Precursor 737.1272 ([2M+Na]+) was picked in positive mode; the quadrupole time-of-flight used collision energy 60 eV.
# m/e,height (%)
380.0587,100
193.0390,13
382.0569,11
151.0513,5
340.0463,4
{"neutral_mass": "357.0692", "formula": "C15H14ClF2N3O3", "rdbe": "9", "smiles": "O=C(NCc1cc(Cl)ccc1OC(F)F)c1cn2c(n1)COCC2"}
